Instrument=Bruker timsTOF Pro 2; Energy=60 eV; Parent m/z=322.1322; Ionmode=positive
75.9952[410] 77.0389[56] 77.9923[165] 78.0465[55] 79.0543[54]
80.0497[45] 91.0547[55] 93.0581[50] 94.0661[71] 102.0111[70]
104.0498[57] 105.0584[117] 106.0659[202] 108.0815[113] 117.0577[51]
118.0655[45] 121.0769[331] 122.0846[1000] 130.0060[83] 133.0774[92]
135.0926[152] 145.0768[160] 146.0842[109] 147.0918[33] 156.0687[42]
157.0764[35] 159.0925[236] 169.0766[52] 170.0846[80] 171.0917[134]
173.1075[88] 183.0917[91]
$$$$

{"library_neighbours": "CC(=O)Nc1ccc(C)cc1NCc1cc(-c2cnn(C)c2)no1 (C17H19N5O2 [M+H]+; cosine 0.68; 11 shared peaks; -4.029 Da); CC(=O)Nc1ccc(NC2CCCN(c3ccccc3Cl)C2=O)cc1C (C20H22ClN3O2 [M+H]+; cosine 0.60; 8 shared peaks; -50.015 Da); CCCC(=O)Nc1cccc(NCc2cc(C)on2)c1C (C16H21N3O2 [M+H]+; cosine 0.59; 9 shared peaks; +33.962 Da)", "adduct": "[M+H]+", "neutral_mass": "321.1244", "formula": "C16H20ClN3O2", "groups": "amide, aniline nitrogen, benzene ring, aryl chloride", "smiles": "CCNc1cc(C)ccc1NC(=O)CCc1c(C)noc1Cl"}
